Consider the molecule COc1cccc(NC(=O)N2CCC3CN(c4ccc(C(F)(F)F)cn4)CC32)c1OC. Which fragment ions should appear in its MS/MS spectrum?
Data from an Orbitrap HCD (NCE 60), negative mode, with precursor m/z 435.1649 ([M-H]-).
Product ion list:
137.0474 (100%); 122.0241 (46%); 175.0480 (25%) C7H6F3N2-
